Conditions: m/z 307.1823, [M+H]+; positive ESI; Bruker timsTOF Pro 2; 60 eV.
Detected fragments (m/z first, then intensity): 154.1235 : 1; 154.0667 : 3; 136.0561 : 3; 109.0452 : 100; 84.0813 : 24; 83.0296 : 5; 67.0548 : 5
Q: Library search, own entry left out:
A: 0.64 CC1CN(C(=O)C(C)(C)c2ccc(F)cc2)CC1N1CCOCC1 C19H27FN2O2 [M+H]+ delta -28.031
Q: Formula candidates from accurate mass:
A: C18H27O2P (+0.5 ppm), C17H23FN2O2 (+2.2 ppm), C16H28ClFO2 (-3.8 ppm), C12H21F3N6 (-9.7 ppm); 17 CHNOPSFCl formulas within 10 ppm
Q: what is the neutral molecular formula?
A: C17H23FN2O2
Q: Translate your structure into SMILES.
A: O=C(Cc1ccc(F)cc1)NC1CCCC1N1CCC(O)C1
